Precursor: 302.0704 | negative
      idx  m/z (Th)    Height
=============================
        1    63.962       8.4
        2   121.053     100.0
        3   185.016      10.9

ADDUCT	[M-H]-
FORMULA	C12H17NO6S
FRAGMENTS	185.016 C7H7NO3S-; 63.962 O2S-
GROUPS	carboxylic acid, sulfonamide, benzene ring
SMILES	Cc1cc(S(=O)(=O)NOCC(=O)O)ccc1OC(C)C
INSTRUMENT	Orbitrap ID-X
COLLISION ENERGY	NCE 60%
